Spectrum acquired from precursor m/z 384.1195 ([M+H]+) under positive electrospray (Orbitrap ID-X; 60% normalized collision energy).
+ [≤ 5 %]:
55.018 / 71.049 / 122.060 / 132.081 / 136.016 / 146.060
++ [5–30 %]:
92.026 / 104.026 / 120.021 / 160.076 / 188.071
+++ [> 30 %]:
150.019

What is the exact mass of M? 383.1117
Q: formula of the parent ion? C19H18N3O6+
Peak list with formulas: 188.071 C11H10NO2+; 160.076 C10H10NO+; 150.019 C7H4NO3+; 120.021 C7H4O2+; 92.026 C6H4O+
Can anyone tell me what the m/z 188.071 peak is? C11H10NO2+
Assign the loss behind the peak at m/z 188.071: C8H8N2O4
Q: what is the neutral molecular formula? C19H17N3O6
Ring/double-bond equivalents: 13
Assign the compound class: Benzenoids > Benzene and substituted derivatives > Benzoic acids and derivatives
Key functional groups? carboxylic acid; amide; nitro; benzene ring; pyrrolidine
Compound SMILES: O=C(O)c1ccccc1NC(=O)C1CCCN1C(=O)c1ccc([N+](=O)[O-])cc1
